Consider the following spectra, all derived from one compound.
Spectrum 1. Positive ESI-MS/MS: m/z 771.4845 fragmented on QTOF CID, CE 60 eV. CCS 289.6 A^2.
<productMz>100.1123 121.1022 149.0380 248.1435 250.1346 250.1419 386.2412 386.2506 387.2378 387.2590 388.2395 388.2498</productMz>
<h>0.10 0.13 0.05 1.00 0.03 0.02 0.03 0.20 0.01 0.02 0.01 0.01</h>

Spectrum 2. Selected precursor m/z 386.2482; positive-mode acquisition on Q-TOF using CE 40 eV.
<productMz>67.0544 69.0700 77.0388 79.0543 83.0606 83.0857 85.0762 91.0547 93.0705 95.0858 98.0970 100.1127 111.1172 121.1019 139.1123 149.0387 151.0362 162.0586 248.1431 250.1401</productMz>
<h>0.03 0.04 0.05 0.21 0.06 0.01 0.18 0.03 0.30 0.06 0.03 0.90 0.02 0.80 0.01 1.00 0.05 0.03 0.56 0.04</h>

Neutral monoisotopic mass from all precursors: 385.2386 from 771.4845 as [2M+H]+, 385.2409 from 386.2482 as [M+H]+.
1. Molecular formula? C19H35N3O3S
2. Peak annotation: from the [2M+H]+ precursor, 149.0380 C4H9N2O2S+; 121.1022 C9H13+; 100.1123 C6H14N+
3. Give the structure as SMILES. O=C(CCC1CCCCC1)N1CCN(S(=O)(=O)N2CCCCCC2)CC1
